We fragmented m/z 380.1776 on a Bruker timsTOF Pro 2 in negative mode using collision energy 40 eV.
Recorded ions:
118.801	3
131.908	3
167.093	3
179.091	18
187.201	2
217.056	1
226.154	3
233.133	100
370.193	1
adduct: [M-H]-
formula: C22H24FN3O2
name: N-[(1-ethyl-1H-1,3-benzodiazol-2-yl)methyl]-4-(3-fluorophenyl)oxane-4-carboxamide
smiles: CCn1c(CNC(=O)C2(c3cccc(F)c3)CCOCC2)nc2ccccc21
